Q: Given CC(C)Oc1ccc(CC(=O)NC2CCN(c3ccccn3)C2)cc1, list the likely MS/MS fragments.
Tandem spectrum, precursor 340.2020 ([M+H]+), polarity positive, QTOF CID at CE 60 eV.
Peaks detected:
77.039 14 "C6H5+"
78.034 13 "C5H4N+"
79.055 4 "C6H7+"
107.050 100 "C7H7O+"
119.061 9 "C7H7N2+"
130.065 2 "C9H8N+"
131.061 5 "C8H7N2+"
132.068 10 "C8H8N2+"
145.076 5 "C9H9N2+"
147.092 18 "C9H11N2+"
CCS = 187.2
